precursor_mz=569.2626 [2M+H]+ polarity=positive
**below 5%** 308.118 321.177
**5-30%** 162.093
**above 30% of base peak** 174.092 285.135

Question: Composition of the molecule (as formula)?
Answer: C15H16N4O2
Question: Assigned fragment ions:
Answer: 285.135 C15H17N4O2+, 174.092 C11H12NO+, 162.093 C10H12NO+
Question: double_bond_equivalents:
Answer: 10
Question: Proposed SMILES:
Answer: O=C(NCc1ccc(N2CCCC2=O)cc1)c1cc[nH]n1
Question: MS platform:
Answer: Bruker timsTOF Pro 2
Question: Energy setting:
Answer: 20 eV
Question: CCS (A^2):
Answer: 229.9
